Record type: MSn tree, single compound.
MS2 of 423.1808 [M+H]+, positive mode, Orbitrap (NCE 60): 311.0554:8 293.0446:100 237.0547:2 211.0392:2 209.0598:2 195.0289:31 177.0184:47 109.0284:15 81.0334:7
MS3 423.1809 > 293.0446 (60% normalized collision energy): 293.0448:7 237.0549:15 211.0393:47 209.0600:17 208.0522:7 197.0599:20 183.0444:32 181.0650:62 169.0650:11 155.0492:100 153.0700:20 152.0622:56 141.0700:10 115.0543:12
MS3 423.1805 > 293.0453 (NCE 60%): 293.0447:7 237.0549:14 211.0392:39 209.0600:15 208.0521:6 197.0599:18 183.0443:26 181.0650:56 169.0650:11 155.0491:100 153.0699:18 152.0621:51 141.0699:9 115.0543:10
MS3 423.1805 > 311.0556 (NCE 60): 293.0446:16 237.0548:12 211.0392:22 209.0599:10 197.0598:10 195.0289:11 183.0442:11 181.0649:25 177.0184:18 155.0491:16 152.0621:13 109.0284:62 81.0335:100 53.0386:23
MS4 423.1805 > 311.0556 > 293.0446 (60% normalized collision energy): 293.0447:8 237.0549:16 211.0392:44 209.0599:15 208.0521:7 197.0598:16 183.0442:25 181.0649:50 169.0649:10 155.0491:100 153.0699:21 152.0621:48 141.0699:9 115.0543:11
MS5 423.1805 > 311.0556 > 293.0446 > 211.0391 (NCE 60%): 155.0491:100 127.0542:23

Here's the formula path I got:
C25H27O6+ -(C8H18O)-> C17H9O5+
C25H27O6+ -(C8H18O)-> C17H9O5+
C25H27O6+ -(C8H16)-> C17H11O6+ -(H2O)-> C17H9O5+
{"formula": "C25H26O6", "np_class": "Shikimates and Phenylpropanoids > Isoflavonoids", "smiles": "CC(C)=CCc1c(O)c(CC=C(C)C)c2occ(-c3ccc(O)cc3O)c(=O)c2c1O", "name": "8-prenylluteone", "main_family": "Fabaceae"}
